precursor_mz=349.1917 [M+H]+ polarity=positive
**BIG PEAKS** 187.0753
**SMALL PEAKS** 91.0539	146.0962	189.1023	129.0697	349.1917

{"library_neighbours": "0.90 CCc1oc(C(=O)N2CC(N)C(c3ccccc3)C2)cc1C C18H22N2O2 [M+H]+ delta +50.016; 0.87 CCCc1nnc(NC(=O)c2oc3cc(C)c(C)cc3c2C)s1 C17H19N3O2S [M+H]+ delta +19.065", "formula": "C22H24N2O2", "fragments": "189.1023 C11H13N2O+, 187.0753 C12H11O2+, 146.0962 C10H12N+, 91.0539 C7H7+", "diagnostic_ions": "91.0539 = benzyl/tropylium", "smiles": "Cc1ccc(C)c2c(C)c(C(=O)N3CC(N)C(c4ccccc4)C3)oc12", "name": "(3S,4R)-4-phenyl-1-(3,4,7-trimethyl-1-benzofuran-2-carbonyl)pyrrolidin-3-amine", "instrument": "Orbitrap ID-X", "collision_energy": "30% (normalized)"}
